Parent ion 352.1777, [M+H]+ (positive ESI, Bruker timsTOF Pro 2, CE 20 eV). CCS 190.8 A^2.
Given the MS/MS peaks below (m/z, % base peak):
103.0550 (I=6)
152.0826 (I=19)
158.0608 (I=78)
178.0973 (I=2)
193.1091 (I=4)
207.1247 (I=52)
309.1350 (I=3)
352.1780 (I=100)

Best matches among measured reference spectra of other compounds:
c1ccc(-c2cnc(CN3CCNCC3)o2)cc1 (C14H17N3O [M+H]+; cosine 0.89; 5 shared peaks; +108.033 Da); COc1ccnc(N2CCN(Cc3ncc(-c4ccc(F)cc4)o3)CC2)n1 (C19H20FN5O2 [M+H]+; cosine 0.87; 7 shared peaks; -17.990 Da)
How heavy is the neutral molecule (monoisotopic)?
351.1695
Formula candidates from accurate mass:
C13H26ClF4N3O (+1.1 ppm), C19H21N5O2 (+2.6 ppm), C24H21N3 (-8.9 ppm), C17H20F3N5 (+9.5 ppm); 38 CHNOPSFCl formulas within 10 ppm
Neutral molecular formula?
C19H21N5O2
Peak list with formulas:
207.1247 C10H15N4O+; 158.0608 C10H8NO+; 152.0826 C7H10N3O+
Does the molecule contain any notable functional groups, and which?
methoxy, tertiary amine, benzene ring, piperazine, pyrimidine
Annotation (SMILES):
COc1ccnc(N2CCN(Cc3ncc(-c4ccccc4)o3)CC2)n1
